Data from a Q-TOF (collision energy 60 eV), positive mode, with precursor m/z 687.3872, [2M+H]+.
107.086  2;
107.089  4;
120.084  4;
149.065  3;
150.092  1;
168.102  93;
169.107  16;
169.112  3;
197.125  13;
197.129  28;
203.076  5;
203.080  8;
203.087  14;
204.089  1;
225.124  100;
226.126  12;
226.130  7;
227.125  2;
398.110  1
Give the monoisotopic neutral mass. 343.1896. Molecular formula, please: C19H25N3O3. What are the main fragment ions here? 225.124 C11H17N2O3+; 203.080 C11H11N2O2+; 197.129 C10H17N2O2+; 168.102 C9H14NO2+. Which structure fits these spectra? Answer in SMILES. O=C(NCC(=O)N1CCc2ccccc21)N1CCC2(CCOCC2)C1. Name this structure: N-[2-(2,3-dihydro-1H-indol-1-yl)-2-oxoethyl]-8-oxa-2-azaspiro[4.5]decane-2-carboxamide.
